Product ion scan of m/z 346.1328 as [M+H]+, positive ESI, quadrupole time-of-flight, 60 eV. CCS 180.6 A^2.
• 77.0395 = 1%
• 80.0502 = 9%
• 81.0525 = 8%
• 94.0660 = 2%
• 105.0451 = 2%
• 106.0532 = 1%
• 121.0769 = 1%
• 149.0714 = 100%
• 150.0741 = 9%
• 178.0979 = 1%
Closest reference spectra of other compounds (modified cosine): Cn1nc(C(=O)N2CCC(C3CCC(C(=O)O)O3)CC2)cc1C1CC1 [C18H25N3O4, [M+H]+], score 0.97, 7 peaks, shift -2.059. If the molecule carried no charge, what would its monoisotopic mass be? 345.1244. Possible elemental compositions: C14H21FN3O4P (+0.4 ppm), C16H16F5N3 (-2.7 ppm), C18H20ClN3O2 (+3.2 ppm), C15H24Cl2F3N (+5.0 ppm), C10H24ClN5O4S (+5.1 ppm); 65 CHNOPSFCl formulas within 10 ppm. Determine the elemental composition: C18H20ClN3O2. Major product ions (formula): 149.0714 C8H9N2O+, 80.0502 C5H6N+. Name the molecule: 3-[3-(2-chlorophenoxy)pyrrolidine-1-carbonyl]-5-cyclopropyl-1-methyl-1H-pyrazole. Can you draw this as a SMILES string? c1(Cl)ccccc1OC1CCN(C(=O)c2cc(C3CC3)n(C)n2)C1.
